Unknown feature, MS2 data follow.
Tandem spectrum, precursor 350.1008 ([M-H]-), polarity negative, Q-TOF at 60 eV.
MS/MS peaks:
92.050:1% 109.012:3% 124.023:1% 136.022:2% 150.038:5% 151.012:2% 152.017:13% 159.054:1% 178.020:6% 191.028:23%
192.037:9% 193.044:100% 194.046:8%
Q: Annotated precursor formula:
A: C16H20N3O2S2-
Q: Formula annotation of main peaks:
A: 193.044 C9H9N2OS-; 192.037 C9H8N2OS-; 191.028 C9H7N2OS-; 178.020 C8H6N2OS-
Q: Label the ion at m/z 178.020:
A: C8H6N2OS-
Q: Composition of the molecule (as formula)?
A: C16H21N3O2S2
Q: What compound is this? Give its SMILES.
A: Cc1sc2nc(CSC(C)C(=O)N3CCCC3)[nH]c(=O)c2c1C
